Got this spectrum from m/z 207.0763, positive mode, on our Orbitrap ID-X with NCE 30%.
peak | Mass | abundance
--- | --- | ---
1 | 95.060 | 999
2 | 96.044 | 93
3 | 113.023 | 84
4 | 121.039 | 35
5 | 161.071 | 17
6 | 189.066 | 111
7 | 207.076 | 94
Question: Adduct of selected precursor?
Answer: [M+H]+
Question: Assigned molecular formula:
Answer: C10H10N2O3
Question: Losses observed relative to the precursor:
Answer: H2O (water) to 189.066
Question: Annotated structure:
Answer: O=C(O)C1CC1C(=O)Nc1ccncc1
